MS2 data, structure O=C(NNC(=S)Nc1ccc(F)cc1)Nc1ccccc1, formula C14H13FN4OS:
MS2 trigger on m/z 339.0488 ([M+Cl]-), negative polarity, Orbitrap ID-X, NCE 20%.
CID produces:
```
184.0341 / 100
303.0711 / 44 [C14H12FN4OS-]
269.0835 / 18
```
